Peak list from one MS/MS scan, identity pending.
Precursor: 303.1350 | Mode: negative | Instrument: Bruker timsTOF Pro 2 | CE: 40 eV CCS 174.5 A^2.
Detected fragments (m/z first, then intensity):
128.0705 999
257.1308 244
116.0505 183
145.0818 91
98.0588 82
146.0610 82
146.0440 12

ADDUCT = [M+HCOO]-
NEUTRAL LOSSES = CH2O2 (formic acid from the adduct) to 257.1308
FORMULA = C15H18N2O2
SMILES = C(NC(=O)C1CCOCC1)c1cc2ccccc2[nH]1
